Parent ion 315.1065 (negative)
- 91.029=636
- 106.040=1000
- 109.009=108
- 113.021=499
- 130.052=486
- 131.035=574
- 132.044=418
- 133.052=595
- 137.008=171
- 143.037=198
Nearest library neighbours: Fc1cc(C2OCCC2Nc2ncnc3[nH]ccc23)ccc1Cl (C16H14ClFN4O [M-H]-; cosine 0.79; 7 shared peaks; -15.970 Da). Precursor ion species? [M-H]-. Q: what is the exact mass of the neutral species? 316.1136. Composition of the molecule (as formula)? C16H14F2N4O. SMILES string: c1cc2c(NC3CCOC3c3ccc(F)c(F)c3)ncnc2[nH]1. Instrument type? Bruker timsTOF Pro 2. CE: 60 eV. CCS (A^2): 193.5.
